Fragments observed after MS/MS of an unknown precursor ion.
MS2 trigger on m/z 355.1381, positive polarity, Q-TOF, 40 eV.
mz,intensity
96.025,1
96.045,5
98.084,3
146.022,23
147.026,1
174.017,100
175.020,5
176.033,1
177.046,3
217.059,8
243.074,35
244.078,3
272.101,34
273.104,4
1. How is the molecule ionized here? [M+H]+
2. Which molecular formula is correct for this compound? C16H17F3N4O2
3. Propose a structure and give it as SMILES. FC(F)(F)c1ncccc1C(=O)N1CCN(Cc2cc(C)no2)CC1
